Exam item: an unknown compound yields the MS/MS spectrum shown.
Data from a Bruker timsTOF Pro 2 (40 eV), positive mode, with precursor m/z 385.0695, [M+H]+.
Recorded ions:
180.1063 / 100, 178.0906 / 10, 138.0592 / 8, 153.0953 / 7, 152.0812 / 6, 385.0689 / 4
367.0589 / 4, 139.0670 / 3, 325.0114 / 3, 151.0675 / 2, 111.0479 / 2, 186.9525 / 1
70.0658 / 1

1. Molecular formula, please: C16H17FN2O4S2
2. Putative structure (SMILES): Cc1sc(C(=O)O)cc1S(=O)(=O)Nc1cc(F)cc(N2CCCC2)c1
